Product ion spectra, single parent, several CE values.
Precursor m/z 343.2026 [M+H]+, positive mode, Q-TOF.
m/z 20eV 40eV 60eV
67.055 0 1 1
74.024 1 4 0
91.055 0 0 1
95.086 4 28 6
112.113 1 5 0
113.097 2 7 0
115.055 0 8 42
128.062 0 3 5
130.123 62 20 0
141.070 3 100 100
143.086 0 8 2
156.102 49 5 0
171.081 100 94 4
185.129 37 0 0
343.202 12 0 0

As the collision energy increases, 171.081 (C12H11O+) gives way to 141.070 (C11H9+) as the dominant ion.
Q: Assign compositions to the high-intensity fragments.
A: 185.129 C9H17N2O2+, 171.081 C12H11O+, 156.102 C8H14NO2+, 141.070 C11H9+, 130.123 C7H16NO+, 115.055 C9H7+, 95.086 C7H11+
Q: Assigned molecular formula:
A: C20H26N2O3
Q: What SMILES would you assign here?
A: COc1ccc2ccccc2c1CNC(=O)NCC1CCCC(C)O1
